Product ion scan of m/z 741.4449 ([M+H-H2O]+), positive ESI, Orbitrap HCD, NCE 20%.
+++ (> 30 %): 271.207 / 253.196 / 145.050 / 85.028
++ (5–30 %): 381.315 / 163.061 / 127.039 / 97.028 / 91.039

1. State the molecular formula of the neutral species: C39H66O14
2. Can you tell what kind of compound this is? Lipids and lipid-like molecules > Steroids and steroid derivatives
3. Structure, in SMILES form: C1CC2CC(OC3OC(CO)C(O)C(O)C3OC3OC(CO)C(O)C(O)C3O)CCC2(C)C2CCC3(C)C(C(O)C4OC(O)(CCC(C)C)C(C)C43)C12
4. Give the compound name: Anemarrhenasaponin I
